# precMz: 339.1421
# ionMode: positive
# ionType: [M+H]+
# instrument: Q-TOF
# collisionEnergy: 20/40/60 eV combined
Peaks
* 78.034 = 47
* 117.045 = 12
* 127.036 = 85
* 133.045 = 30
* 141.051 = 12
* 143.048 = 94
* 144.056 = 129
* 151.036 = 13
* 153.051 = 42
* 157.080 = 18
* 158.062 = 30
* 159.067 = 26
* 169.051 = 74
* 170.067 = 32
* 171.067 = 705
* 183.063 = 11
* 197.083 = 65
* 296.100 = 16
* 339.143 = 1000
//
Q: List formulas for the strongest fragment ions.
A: 171.067 C9H7N4+, 144.056 C8H6N3+, 143.048 C8H5N3+
Q: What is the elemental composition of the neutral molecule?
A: C19H16F2N4
Q: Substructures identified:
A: aniline nitrogen, nitrile, benzene ring, pyridine, piperidine, imidazole, aryl fluoride
Q: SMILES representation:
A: N#Cc1c(N2CCC(c3ccc(F)c(F)c3)CC2)nc2ccccn12
Q: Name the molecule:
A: 2-[4-(3,4-difluorophenyl)piperidin-1-yl]imidazo[1,2-a]pyridine-3-carbonitrile
